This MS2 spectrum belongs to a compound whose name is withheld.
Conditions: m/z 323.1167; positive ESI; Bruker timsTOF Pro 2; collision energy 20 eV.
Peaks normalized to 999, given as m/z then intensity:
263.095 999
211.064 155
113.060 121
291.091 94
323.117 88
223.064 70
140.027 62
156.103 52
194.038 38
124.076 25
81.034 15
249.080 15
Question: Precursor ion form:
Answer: [M+H]+
Question: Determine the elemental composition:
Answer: C16H19ClN2O3
Question: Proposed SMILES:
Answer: O(C)C(=O)C(NC1CCN(c2cccc(Cl)c2)C1=O)C1CC1
